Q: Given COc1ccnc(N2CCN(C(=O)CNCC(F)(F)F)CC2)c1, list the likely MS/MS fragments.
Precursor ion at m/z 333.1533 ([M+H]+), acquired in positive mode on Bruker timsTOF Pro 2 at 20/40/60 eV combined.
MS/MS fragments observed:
333.1540 999 C14H20F3N4O2+
194.1289 349 C10H16N3O+
177.1027 39 C10H13N2O+
151.0870 564 C8H11N2O+
136.0636 23 C7H8N2O+
125.0714 50 C6H9N2O+
112.0372 466 C3H5F3N+
108.0689 29
108.0449 73 C6H6NO+
92.0312 202 C3H4F2N+
